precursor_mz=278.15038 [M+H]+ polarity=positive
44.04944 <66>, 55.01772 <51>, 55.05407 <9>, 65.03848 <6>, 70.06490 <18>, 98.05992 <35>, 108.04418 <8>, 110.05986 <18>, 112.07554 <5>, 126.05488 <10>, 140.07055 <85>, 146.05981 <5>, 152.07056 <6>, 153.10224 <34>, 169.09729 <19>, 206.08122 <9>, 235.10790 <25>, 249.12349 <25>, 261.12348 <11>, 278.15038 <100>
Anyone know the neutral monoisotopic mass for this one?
277.1426
Which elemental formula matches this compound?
C14H19N3O3
Structure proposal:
NCCOc1ccc(NC(=O)C2CCC(=O)NC2)cc1
Instrument:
Orbitrap ID-X, MSn scans merged into one pseudo-MS2
CE:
merged NCE 20/30/40/60
